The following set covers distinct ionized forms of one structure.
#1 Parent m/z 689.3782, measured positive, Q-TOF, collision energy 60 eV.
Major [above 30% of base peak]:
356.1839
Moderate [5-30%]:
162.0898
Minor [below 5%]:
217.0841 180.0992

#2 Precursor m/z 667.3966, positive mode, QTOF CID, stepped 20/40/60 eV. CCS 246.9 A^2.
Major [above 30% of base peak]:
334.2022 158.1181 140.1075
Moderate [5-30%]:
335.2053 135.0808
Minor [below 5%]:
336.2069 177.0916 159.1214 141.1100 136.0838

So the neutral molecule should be 333.1945 from 689.3782 as [2M+Na]+; 333.1947 from 667.3966 as [2M+H]+.
Which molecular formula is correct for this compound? C19H27NO4
Assign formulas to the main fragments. from the [2M+Na]+ precursor, 356.1839 C19H27NNaO4+; 162.0898 C8H13NNaO+
What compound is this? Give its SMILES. COc1cccc(C(C)CC(=O)N2CCCCC2CCC(=O)O)c1
